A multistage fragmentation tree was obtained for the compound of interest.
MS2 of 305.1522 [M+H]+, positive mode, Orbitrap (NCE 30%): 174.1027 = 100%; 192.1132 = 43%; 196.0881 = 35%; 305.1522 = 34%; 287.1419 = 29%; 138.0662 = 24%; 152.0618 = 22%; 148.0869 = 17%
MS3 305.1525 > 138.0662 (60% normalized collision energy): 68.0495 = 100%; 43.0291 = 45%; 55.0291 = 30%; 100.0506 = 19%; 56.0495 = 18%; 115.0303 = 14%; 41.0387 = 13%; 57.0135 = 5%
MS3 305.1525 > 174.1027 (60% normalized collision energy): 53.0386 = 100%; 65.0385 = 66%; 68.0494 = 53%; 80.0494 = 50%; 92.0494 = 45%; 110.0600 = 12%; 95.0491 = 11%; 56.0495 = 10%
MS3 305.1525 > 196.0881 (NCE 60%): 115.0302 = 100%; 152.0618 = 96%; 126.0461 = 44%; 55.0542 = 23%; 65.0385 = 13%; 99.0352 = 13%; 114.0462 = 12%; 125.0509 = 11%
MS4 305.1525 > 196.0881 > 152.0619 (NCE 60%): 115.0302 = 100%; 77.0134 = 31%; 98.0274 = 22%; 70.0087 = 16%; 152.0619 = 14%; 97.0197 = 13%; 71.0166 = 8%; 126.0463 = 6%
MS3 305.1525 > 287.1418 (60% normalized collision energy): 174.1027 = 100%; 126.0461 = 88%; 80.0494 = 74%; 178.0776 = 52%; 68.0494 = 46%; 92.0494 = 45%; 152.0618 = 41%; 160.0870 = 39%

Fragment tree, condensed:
C14H18FN6O+ -(C8H10FN3)-> C6H8N3O+
C14H18FN6O+ -(C4H6FN3O)-> C10H12N3+
C14H18FN6O+ -(C5H7N3)-> C9H11FN3O+ -(C2H4O)-> C7H7FN3+
C14H18FN6O+ -(H2O)-> C14H16FN6+
FORMULA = C14H17FN6O
SMILES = Fc1cnc(NCC2CCC(c3nc(C4CC4)n[nH]3)O2)nc1
